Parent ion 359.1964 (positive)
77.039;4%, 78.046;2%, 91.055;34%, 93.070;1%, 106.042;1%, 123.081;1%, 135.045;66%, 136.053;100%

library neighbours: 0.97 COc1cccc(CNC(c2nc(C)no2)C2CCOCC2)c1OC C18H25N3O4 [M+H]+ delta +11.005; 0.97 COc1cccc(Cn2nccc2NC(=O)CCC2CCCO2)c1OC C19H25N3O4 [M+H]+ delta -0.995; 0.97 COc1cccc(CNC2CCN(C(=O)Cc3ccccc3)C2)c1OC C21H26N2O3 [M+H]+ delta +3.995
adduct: [M+H]+
candidate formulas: C20H26N2O4 (-0.4 ppm), C14H27N6O3P (+2.5 ppm), C19H31ClO4 (-5.5 ppm), C18H31FN2S2 (-6.0 ppm); 54 CHNOPSFCl formulas within 10 ppm
formula: C20H26N2O4
precursor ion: C20H27N2O4+
fragments: 136.053 C8H8O2+; 135.045 C8H7O2+; 91.055 C7H7+; 77.039 C6H5+
groups: methoxy, tertiary amine, benzene ring, pyridine, pyrrolidine
smiles: COc1cccc(CN2CC(OC)CC2COc2cccnc2)c1OC
instrument: Bruker timsTOF Pro 2
collision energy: 60 eV
ccs: 181.1
